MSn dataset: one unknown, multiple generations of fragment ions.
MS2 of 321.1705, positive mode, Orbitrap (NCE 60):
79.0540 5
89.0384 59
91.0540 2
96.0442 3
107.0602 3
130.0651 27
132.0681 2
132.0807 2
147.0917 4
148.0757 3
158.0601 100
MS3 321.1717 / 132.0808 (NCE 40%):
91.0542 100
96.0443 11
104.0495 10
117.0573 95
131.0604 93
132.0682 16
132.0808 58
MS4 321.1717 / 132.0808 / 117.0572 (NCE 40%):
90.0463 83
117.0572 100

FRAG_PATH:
C19H21N4O+, minus C10H11N3O gives C9H10N+, minus CH3 gives C8H7N+
{"adduct": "[M+H]+", "formula": "C19H20N4O", "smiles": "Cn1c(C(=O)NC2CCN(c3ccccn3)C2)cc2ccccc21"}
